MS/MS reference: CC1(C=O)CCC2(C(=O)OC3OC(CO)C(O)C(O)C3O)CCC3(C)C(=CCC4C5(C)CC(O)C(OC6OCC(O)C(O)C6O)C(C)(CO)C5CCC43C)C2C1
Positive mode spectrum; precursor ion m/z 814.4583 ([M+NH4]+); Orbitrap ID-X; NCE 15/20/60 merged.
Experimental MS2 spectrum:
m/e,I
105.070,0.510
145.101,0.610
159.117,0.541
187.148,0.752
421.310,0.560
449.305,0.754
467.316,0.945
485.326,1.000
